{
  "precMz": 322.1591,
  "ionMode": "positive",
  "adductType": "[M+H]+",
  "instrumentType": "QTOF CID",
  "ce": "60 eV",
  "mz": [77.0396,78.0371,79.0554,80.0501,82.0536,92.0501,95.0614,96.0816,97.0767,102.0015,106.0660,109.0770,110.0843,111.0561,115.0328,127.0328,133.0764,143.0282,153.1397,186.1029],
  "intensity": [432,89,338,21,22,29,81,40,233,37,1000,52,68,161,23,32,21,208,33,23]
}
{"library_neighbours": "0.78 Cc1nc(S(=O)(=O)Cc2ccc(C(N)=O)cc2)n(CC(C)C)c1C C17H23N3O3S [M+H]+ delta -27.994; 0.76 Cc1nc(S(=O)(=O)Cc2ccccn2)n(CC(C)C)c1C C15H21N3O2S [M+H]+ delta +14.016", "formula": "C16H23N3O2S", "fragments": "153.1397 C9H17N2+, 143.0282 C5H7N2OS+, 110.0843 C6H10N2+, 109.0770 C6H9N2+, 106.0660 C7H8N+, 97.0767 C5H9N2+, 95.0614 C5H7N2+, 77.0396 C6H5+", "groups": "sulfone; pyridine; imidazole", "smiles": "Cc1c(C)nc(S(=O)(=O)Cc2ncccc2C)n1CCCC"}
